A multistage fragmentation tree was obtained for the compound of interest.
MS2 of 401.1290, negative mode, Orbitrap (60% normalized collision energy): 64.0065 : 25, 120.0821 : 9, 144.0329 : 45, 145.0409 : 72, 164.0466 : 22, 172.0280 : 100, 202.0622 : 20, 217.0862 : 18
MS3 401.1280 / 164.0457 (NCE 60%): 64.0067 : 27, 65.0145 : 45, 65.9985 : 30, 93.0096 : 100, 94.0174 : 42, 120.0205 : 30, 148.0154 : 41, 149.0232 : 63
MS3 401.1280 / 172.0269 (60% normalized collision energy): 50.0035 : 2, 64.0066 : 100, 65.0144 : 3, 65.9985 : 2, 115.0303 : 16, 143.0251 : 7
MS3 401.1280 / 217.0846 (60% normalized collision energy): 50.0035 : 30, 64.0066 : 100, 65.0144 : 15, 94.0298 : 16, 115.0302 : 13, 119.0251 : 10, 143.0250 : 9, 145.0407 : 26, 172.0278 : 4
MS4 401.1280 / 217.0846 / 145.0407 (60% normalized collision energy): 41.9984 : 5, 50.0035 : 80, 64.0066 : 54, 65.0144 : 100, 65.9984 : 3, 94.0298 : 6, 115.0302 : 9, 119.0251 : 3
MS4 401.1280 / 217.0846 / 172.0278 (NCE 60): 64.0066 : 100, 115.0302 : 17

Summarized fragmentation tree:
C19H21N4O4S-, minus C8H10NO2S gives C11H11N3O2-, minus C3H6NO gives C8H5N2O-
C19H21N4O4S-, minus C8H10NO2S gives C11H11N3O2-, minus C2H7N gives C9H4N2O2-
{"adduct": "[M-H]-", "formula": "C19H22N4O4S", "smiles": "CCN(c1ccccc1)S(=O)(=O)c1cc(-c2[nH]ncc2C(=O)N(C)C)oc1C", "name": "5-{4-[ETHYL(PHENYL)SULFAMOYL]-5-METHYLFURAN-2-YL}-N,N-DIMETHYL-1H-PYRAZOLE-4-CARBOXAMIDE"}
